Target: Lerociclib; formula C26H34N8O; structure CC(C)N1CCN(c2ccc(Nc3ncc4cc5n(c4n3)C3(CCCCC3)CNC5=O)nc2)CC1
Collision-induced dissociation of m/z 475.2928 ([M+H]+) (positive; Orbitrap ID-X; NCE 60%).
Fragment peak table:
Product m/z,Relative intensity,assignment
475.2908,8,
390.2056,26,C21H24N7O+
382.2000,68,
364.1890,40,C19H22N7O+
351.1814,17,C18H21N7O+
340.1540,10,
336.1941,70,C18H22N7+
321.1706,32,
308.1622,10,C16H18N7+
294.1472,19,C15H16N7+
265.1199,10,C14H13N6+
251.1050,15,C13H11N6+
238.0973,11,C14H12N3O+
204.1503,11,C12H18N3+
125.1071,24,C7H13N2+
98.0962,100,C6H12N+
86.0961,14,C5H12N+
83.0603,16,C4H7N2+
56.0494,40,C3H6N+
